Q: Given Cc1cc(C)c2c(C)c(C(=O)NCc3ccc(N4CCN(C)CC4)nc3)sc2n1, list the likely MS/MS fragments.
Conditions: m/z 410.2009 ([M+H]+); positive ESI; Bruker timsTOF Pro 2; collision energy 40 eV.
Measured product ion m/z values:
84.081 [0.02]
106.066 [0.02]
121.077 [0.03]
133.077 [0.17]
147.091 [0.02]
151.088 [0.02]
176.082 [0.06]
190.135 [0.28]
204.048 [0.22]
221.075 [0.12]
353.144 [1.00]
355.144 [0.11]
379.160 [0.09]
Collision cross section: 212.3
